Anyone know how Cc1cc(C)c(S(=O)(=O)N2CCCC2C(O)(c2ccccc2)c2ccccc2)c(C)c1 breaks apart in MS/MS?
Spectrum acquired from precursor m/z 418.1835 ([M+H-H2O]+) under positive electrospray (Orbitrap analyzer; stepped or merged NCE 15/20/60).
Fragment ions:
tall: 119.0851 [C9H11+]; 418.1841 [C26H28NO2S+]. medium: 91.0537 [C7H7+]; 117.0694 [C9H9+]; 137.0961; 183.0476 [C9H11O2S+]; 234.1279 [C17H16N+]; 235.1356 [C17H17N+]. short: 79.0538 [C6H7+]; 93.0694 [C7H9+]; 103.0537 [C8H7+]; 104.0615 [C8H8+]; 131.0854 [C10H11+]; 206.0959 [C15H12N+].
